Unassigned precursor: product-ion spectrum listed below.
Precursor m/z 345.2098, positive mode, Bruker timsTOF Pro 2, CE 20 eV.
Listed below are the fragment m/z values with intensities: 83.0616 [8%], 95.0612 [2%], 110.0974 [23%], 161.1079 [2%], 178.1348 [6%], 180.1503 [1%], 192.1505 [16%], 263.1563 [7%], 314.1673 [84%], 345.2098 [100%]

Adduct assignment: [M+H]+. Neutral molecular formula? C19H25FN4O. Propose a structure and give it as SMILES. CN1CCCC(CNC(=O)Cc2ccc(F)cc2)C1c1cncn1C.
